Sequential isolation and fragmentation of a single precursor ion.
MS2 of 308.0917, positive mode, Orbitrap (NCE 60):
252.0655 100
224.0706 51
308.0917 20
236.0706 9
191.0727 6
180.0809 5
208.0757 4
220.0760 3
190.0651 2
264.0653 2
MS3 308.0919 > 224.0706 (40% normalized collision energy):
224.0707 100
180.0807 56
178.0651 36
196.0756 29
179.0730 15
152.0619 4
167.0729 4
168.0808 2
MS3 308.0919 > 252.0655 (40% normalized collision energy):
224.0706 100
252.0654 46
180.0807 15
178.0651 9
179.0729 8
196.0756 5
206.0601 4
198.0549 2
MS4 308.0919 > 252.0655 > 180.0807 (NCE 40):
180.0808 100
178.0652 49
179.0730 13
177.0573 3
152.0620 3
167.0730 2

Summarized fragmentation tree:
C18H14NO4+ -(C3H4O)-> C15H10NO3+
ADDUCT	[M+H]+
FORMULA	C18H13NO4
SMILES	O=C(O)c1cc(-c2ccc3c(c2)OCCO3)nc2ccccc12
